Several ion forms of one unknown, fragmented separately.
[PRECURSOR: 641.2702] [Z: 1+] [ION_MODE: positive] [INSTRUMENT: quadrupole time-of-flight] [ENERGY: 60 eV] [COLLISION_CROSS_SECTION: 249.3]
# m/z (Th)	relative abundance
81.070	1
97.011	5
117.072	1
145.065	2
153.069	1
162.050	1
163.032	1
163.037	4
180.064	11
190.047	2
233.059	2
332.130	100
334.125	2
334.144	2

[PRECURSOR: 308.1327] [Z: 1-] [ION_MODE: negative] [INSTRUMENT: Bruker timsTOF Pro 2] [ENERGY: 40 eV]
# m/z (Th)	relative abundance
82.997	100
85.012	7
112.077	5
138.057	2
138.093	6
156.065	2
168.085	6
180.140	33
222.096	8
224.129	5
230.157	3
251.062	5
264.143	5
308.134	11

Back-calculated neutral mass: 309.1405 from 641.2702 as [2M+Na]+, 309.1400 from 308.1327 as [M-H]-.
Candidate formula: C16H23NO3S. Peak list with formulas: from the [2M+Na]+ precursor, 332.130 C16H23NNaO3S+, 180.064 C7H11NNaO3+, 163.037 C7H8NaO3+, 97.011 C5H5S+. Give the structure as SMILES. C1CC(C(=O)NC(CC(C)C)c2cccs2)CC1C(=O)O.
